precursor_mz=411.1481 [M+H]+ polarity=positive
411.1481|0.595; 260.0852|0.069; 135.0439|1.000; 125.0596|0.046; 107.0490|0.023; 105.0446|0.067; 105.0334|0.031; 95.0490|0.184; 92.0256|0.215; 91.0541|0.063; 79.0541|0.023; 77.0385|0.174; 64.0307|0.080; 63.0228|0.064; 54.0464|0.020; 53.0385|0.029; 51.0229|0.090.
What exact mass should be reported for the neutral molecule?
410.1413
Formula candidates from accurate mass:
C11H26ClF2N6O4P (-0.4 ppm), C21H22N4O3S (-1.1 ppm), C16H25F3N4OS2 (-3.3 ppm); 87 CHNOPSFCl formulas within 5 ppm
Formula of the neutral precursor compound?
C21H22N4O3S
What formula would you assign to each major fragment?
135.0439 C8H7O2+, 95.0490 C6H7O+, 92.0256 C6H4O+
2D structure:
CCn1c(CNC(=O)c2ccc(OC)cc2)nnc1SCC(=O)c1ccccc1
Which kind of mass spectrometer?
Orbitrap ID-X, MSn scans merged into one pseudo-MS2
Energy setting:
merged NCE 20/30/40/60
